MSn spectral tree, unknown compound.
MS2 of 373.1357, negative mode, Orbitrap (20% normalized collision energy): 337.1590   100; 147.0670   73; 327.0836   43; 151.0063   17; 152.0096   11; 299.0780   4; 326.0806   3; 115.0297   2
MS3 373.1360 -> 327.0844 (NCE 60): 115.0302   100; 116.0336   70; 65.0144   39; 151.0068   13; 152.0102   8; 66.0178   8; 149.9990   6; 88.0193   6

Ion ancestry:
C15H20ClF2N6O- -(CH6N2)-> C14H14ClF2N4O-
ADDUCT	[M+Cl]-
FORMULA	C15H20F2N6O
SMILES	C(=O)(Nc1ccnc2cc(C)nn12)NC1CCN(CC(F)F)CC1
NAME	1-[1-(2,2-difluoroethyl)piperidin-4-yl]-3-{2-methylpyrazolo[1,5-a]pyrimidin-7-yl}urea
